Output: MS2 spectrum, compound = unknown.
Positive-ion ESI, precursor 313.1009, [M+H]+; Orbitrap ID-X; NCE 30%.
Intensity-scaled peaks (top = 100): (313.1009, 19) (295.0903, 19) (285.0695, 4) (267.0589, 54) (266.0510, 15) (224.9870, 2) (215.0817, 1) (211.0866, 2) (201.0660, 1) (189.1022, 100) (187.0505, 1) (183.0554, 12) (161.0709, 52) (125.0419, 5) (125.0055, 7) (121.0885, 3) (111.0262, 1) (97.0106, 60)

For [M+H]+ the neutral molecule weighs 313.1009 - 1.0073 = 312.0936.
Even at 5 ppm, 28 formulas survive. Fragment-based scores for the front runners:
C9H18ClFN6OS +0.3 ppm, 83%
C8H18FN6O2PS +0.8 ppm, 99%
C17H16N2O2S +1.2 ppm, 99%
C14H17FN2O3S -2.5 ppm, 68%
C12H11F3N6O -3.3 ppm, 50%
Parsimony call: C17H16N2O2S (+1.2 ppm, RDBE 11) beats C8H18FN6O2PS, which covers the fragments equally but needs more heteroatom kinds.
Explained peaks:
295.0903 C17H15N2OS+, loss of water (H2O)
267.0589 C15H11N2OS+, loss of ethanol (C2H6O)
189.1022 C11H13N2O+, loss of C6H4OS
161.0709 C9H9N2O+, loss of C8H8OS
97.0106 C5H5S+, loss of C12H12N2O2
Substructure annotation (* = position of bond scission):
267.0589 *c1ccc2cccc(NC(=O)Cc3cccs3)c2n1
189.1022 *Nc1cccc2ccc(OCC)nc12
161.0709 *Nc1cccc2ccc(O*)nc12
97.0106 *Cc1cccs1
Note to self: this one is CCOc1ccc2cccc(NC(=O)Cc3cccs3)c2n1, C17H16N2O2S.
